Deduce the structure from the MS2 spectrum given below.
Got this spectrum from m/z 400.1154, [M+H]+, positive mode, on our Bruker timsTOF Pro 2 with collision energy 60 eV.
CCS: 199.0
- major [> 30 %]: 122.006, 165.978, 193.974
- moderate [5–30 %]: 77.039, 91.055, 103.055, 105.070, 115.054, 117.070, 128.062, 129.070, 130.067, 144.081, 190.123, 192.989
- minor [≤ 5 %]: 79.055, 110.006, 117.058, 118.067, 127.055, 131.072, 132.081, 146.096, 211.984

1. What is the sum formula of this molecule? C20H21N3O2S2
2. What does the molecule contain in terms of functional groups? amide, tertiary amine, benzene ring, morpholine, thiophene, thiazole
3. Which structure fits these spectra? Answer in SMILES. O=C(NC(CN1CCOCC1)c1ccccc1)c1csc(-c2ccsc2)n1
